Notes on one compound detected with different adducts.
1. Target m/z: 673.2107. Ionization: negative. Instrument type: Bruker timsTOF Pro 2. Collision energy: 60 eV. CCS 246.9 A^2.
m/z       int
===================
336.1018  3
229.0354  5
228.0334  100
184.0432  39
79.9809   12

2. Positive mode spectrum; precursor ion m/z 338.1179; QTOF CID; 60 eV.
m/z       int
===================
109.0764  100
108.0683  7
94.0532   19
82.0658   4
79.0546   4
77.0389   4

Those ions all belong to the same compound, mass 337.1090 from 673.2107 as [2M-H]-; 337.1106 from 338.1179 as [M+H]+.
Question: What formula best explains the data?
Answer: C15H19N3O4S
Question: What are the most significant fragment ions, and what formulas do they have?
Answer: from the [M+H]+ precursor, 109.0764 C6H9N2+, 108.0683 C6H8N2+, 94.0532 C5H6N2+, 77.0389 C6H5+
Question: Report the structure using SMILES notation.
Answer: CCc1cc(CNS(=O)(=O)c2cc(C(=O)O)cc(C)c2C)[nH]n1
Question: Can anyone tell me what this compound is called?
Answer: 3-{[(3-ethyl-1H-pyrazol-5-yl)methyl]sulfamoyl}-4,5-dimethylbenzoic acid
